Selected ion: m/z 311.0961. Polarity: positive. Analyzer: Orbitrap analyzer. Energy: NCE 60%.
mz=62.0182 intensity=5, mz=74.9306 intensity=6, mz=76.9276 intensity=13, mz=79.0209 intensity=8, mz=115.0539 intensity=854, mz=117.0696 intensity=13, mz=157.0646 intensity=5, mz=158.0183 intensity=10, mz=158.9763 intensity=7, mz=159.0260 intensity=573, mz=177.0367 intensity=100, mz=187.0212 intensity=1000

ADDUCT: [M+H]+
NEUTRAL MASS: 310.0888
CANDIDATE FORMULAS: C16H14N4OS (0.0 ppm), C10H19ClF4N2S (-1.7 ppm), C10H17Cl2FN6 (+4.0 ppm); 30 CHNOPSFCl formulas within 5 ppm
FORMULA: C16H14N4OS
FRAGMENTS: 187.0212 C11H7OS+; 159.0260 C10H7S+
SMILES: O=C(c1ccc(-c2ccsc2)cc1)N1CC(n2nccn2)C1
